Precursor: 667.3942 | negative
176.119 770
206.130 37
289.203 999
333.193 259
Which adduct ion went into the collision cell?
[2M-H]-
Molecular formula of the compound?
C17H26N4O3
DBE:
7
Q: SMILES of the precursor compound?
CC(C)CC(NC(=O)c1ccnc(N2CCN(C)CC2)c1)C(=O)O
Which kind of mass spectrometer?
Bruker timsTOF Pro 2
Collision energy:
60 eV
Collision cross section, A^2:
260.2
